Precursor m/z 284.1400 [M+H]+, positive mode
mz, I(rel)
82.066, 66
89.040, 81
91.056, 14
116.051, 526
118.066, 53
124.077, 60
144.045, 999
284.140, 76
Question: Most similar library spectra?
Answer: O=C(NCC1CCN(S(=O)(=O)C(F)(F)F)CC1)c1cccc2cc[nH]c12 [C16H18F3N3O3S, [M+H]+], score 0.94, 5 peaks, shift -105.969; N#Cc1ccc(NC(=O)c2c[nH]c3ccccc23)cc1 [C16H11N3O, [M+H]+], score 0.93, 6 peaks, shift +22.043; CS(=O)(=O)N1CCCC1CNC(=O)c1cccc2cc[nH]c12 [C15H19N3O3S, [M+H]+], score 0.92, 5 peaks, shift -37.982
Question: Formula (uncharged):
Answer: C16H17N3O2
Question: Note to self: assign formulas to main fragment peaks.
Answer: 144.045 C9H6NO+, 116.051 C8H6N+, 82.066 C5H8N+
Question: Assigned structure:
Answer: Cc1noc(C)c1CCNC(=O)c1cccc2[nH]ccc12
Question: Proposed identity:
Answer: N-[2-(3,5-dimethyl-1,2-oxazol-4-yl)ethyl]-1H-indole-4-carboxamide
Question: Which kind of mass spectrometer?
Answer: Bruker timsTOF Pro 2
Question: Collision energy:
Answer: 20/40/60 eV combined
Question: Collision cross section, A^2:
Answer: 165.5
